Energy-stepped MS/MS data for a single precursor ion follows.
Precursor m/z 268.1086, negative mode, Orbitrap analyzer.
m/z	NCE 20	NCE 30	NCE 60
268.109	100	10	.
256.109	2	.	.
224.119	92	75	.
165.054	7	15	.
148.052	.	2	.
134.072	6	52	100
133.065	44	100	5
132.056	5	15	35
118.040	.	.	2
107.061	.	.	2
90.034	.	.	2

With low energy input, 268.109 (C15H14N3O2-) is the prominent product ion; with high energy input, 134.072 (C7H8N3-) is.
Question: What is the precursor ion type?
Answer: [M-H]-
Question: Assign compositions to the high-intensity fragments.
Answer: 224.119 C14H14N3-, 134.072 C7H8N3-, 133.065 C7H7N3-, 132.056 C7H6N3-
Question: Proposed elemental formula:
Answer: C15H15N3O2
Question: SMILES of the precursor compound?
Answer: O=C(O)c1cccc(CNc2ncnc3c2CCC3)c1
